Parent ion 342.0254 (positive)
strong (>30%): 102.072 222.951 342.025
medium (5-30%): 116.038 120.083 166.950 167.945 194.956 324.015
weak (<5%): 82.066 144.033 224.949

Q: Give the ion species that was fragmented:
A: [M+H]+
Q: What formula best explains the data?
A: C13H13BrFN3O2
Q: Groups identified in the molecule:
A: amide; alcohol; benzene ring; pyrrolidine; pyrazole; aryl bromide
Q: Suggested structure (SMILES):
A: O=C(c1n[nH]c2ccc(Br)cc12)N1CC(F)CC1CO
Q: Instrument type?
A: Bruker timsTOF Pro 2
Q: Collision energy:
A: stepped 20/40/60 eV
Q: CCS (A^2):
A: 167.7
